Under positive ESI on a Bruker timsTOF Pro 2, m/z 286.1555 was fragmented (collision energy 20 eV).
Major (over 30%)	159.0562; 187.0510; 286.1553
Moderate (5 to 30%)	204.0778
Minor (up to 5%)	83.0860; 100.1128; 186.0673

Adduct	[M+H-H2O]+
Candidate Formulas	C11H24F3N3OS (-1.4 ppm), C16H21N3O3 (+1.6 ppm), C14H26NO4P (-3.8 ppm), C14H18FN7 (-6.5 ppm); 20 CHNOPSFCl formulas within 10 ppm
Formula	C16H21N3O3
Fragments	204.0778 C10H10N3O2+; 187.0510 C10H7N2O2+; 159.0562 C9H7N2O+; 83.0860 C6H11+
Smiles	CC(C)(O)C(C)(C)NC(=O)Cn1ncc2ccccc2c1=O
